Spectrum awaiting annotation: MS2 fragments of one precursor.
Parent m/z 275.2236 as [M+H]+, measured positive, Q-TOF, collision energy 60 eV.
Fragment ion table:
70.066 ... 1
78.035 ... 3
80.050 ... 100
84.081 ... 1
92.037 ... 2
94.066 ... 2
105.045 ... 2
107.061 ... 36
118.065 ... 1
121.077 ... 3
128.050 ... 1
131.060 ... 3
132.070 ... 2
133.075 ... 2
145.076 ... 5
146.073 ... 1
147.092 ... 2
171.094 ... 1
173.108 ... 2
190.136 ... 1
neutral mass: 274.2157
precursor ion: C16H27N4+
fragments: 145.076 C9H9N2+, 131.060 C8H7N2+, 121.077 C7H9N2+, 107.061 C6H7N2+, 80.050 C5H6N+, 78.035 C5H4N+
formula: C16H26N4
smiles: Nc1cc(CN2CCCC(N3CCCCC3)C2)ccn1
